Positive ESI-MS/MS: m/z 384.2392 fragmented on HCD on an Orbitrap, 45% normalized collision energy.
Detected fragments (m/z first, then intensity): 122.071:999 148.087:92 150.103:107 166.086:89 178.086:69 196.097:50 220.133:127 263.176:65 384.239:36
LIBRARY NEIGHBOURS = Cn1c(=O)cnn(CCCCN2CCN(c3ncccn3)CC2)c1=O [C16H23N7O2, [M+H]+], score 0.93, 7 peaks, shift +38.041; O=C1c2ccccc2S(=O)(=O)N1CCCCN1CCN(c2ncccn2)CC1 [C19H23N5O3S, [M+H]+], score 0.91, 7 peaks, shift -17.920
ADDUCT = [M+H]+
FORMULA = C21H29N5O2
FRAGMENTS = 220.133 C13H18NO2+, 150.103 C8H12N3+, 122.071 C6H8N3+
